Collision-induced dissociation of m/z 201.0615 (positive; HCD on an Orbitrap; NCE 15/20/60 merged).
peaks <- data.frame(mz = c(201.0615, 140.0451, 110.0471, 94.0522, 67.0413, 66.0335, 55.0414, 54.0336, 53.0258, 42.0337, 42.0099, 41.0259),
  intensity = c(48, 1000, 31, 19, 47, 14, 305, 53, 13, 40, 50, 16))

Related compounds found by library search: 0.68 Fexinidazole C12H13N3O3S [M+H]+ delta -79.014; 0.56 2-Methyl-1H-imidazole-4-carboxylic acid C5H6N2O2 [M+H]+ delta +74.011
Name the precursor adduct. [M+H]+
Q: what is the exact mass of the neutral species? 200.0546
Formulas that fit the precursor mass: C6H8N4O4 (-1.7 ppm), C8H15Cl2F (+3.7 ppm), C6H14ClFN2S (-4.0 ppm); 4 CHNOPSFCl formulas within 5 ppm
From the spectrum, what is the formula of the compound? C6H8N4O4
Any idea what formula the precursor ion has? C6H9N4O4+
Class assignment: Organoheterocyclic compounds > Azoles > Imidazoles
Functional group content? nitro, carbamate, imidazole
Identified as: ronidazole
Molecular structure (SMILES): Cn1c([N+](=O)[O-])cnc1COC(N)=O
